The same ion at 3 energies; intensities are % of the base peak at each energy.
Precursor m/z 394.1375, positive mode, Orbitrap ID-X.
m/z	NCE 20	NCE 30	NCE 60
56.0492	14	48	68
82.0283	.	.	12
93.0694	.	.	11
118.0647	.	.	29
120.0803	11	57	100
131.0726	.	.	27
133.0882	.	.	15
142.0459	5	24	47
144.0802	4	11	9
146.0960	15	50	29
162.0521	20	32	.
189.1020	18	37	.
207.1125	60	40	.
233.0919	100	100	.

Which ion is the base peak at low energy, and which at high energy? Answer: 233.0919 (C12H13N2O3+) and 120.0803 (C8H10N+), respectively.
Adduct	[M+H]+
Formula	C19H18F3N3O3
Smiles	Cc1ccc(N2CC(CNC(=O)Nc3ccccc3C(F)(F)F)OC2=O)cc1
